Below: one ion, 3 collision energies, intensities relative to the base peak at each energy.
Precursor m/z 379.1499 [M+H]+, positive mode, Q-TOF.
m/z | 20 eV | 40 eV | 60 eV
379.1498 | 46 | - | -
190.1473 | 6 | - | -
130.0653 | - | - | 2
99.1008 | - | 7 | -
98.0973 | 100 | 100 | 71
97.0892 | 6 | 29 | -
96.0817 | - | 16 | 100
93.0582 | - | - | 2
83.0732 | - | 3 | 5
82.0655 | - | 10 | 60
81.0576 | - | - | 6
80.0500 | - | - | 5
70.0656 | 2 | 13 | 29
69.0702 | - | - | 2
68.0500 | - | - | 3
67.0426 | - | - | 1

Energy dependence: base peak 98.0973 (C6H12N+) at low CE -> 96.0817 (C6H10N+) at high CE.
What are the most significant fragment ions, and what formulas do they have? 98.0973 C6H12N+, 97.0892 C6H11N+, 96.0817 C6H10N+, 82.0655 C5H8N+, 70.0656 C4H8N+. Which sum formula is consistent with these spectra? C19H23FN2O3S. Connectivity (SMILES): COc1ccc(S(=O)(=O)N(c2ccccc2)C2CCN(C)CC2)cc1F.
